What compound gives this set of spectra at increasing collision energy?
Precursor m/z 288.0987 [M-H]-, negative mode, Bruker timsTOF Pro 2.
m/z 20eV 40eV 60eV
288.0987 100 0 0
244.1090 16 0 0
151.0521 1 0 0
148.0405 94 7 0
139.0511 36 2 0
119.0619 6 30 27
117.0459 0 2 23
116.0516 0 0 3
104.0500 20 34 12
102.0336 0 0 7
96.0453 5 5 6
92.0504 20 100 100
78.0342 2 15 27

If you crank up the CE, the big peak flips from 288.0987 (C14H14N3O4-) to 92.0504 (C6H6N-).
formula	C14H15N3O4
smiles	Cc1noc(C)c1C(=O)NC(Cc1ccncc1)C(=O)O
